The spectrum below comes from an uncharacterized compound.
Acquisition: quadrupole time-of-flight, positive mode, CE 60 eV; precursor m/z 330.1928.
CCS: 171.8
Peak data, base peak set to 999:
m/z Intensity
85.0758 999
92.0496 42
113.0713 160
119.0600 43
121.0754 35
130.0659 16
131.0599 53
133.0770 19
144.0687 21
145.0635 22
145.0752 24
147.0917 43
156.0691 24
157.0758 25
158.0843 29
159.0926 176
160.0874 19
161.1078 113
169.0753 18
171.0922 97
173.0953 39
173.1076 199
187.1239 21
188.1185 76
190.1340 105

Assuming [M+H]+, subtracting the adduct gives 330.1928 - 1.0073 = 329.1855 Da for the neutral.
Exam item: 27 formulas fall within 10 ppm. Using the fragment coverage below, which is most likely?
C17H23N5O2 +1.1 ppm, 100%
C14H24FN5O3 -2.4 ppm, 67%
C15H22F3N5 +8.5 ppm, 94%
C12H21F2N9 -9.9 ppm, 96%
Looks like C17H23N5O2 is the answer: fragments fit, +1.1 ppm, RDBE 9.
Fragments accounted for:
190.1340 C11H16N3+, loss of C6H8N2O2
188.1185 C11H14N3+, loss of C6H10N2O2
173.1076 C11H13N2+, loss of C6H11N3O2
171.0922 C11H11N2+, loss of C6H13N3O2
161.1078 C10H13N2+, loss of C7H11N3O2
159.0926 C10H11N2+, loss of C7H13N3O2
131.0599 C8H7N2+, loss of C9H17N3O2
113.0713 C5H9N2O+, loss of C12H15N3O
85.0758 C4H9N2+, loss of C13H15N3O2
These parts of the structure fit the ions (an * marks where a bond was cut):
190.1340 *N1Cc2ncccc2N2CCCC2C1
188.1185 *N1Cc2ncccc2N2CCCC2C1
173.1076 *Cc1ncccc1N1CCCC1C*
171.0922 *Cc1ncccc1N1CCCC1C*
What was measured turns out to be O=C1CN(CC(=O)N2Cc3ncccc3N3CCCC3C2)CCN1, i.e. C17H23N5O2.
